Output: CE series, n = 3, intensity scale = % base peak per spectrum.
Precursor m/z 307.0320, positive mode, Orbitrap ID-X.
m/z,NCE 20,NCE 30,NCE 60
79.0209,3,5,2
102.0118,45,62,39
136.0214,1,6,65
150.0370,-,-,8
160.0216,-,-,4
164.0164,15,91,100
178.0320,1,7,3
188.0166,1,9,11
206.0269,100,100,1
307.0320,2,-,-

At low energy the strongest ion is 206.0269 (C10H8NO2S+), but at high energy 164.0164 (C8H6NOS+) outgrows it.
- Determine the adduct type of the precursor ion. [M+H]+
- Which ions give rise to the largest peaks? 206.0269 C10H8NO2S+; 188.0166 C10H6NOS+; 164.0164 C8H6NOS+; 136.0214 C7H6NS+; 102.0118 C2H4N3S+
- Empirical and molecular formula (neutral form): C12H10N4O2S2
- What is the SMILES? O=C(CC1Sc2ccccc2NC1=O)Nc1nncs1
